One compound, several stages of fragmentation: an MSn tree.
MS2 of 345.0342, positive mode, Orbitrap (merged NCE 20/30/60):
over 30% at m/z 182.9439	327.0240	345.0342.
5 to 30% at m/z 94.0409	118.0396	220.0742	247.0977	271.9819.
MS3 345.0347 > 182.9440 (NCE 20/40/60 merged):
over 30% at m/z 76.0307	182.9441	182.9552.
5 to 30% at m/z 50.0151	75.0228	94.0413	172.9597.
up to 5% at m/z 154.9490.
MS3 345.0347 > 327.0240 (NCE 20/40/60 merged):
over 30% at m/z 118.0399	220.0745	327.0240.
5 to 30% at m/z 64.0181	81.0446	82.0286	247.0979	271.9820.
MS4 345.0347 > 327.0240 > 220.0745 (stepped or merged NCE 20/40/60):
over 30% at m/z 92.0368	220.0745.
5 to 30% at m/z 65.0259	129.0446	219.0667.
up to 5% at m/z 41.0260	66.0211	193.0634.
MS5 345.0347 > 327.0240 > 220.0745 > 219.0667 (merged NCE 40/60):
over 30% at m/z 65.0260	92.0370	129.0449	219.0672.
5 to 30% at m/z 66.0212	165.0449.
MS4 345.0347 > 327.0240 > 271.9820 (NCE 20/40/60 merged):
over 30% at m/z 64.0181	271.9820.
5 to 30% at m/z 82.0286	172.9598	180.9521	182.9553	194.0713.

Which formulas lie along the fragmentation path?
C15H14BrN4O+ -(C8H10N4)-> C7H4BrO+
C15H14BrN4O+ -(H2O)-> C15H12BrN4+ -(C2H4Br)-> C13H8N4+ -(H)-> C13H7N4+
C15H14BrN4O+ -(H2O)-> C15H12BrN4+ -(C3H5N)-> C12H7BrN3+
1. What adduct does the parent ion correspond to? [M+H]+
2. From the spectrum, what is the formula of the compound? C15H13BrN4O
3. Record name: 2-BROMO-N-{2-ETHYL-[1,2,4]TRIAZOLO[1,5-A]PYRIDIN-8-YL}BENZAMIDE
4. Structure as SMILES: CCc1nc2c(NC(=O)c3ccccc3Br)cccn2n1
